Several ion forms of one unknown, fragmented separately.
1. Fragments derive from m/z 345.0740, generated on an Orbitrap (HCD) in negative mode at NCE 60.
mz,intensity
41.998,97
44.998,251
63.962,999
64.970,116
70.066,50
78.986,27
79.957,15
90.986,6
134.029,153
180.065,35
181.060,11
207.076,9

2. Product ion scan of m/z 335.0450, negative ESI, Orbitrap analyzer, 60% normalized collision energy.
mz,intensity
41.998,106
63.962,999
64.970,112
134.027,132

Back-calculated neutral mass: 300.0758 from 345.0740 as [M+HCOO]-, 300.0756 from 335.0450 as [M+Cl]-.
1. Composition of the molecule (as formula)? C10H15F3N2O3S
2. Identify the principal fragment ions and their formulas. from the [M+Cl]- precursor, 134.027 C4H8NO2S-; 64.970 HO2S-; 63.962 O2S-; 41.998 CNO-
3. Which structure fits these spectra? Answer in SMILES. O=C(NCC1(C(F)(F)F)CC1)N1CCS(=O)(=O)CC1
